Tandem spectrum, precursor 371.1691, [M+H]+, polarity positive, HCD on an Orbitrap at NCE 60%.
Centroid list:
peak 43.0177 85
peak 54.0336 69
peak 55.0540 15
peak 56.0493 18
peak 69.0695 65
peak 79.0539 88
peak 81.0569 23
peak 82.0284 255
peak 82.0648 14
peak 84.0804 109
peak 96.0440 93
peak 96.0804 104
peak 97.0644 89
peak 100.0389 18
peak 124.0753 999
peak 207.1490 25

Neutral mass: 370.1617
Calculated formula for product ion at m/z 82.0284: C4H4NO+
Proposed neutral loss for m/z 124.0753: C10H12F3N3O
From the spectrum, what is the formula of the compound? C17H21F3N4O2
Top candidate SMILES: C(c1ncoc1C(C)C)N1CCC(Oc2nccc(C(F)(F)F)n2)CC1
